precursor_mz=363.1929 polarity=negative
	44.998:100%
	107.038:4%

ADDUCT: [M+HCOO]-
NEUTRAL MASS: 318.1943
FORMULA: C18H26N2O3
FRAGMENTS: 107.038 C6H5NO-
NAME: N-cyclohexyl-N'-[4-(tetrahydro-2-furanylmethoxy)phenyl]urea
SMILES: C(=O)(Nc1ccc(OCC2CCCO2)cc1)NC1CCCCC1
INSTRUMENT: Orbitrap ID-X
COLLISION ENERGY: NCE 60
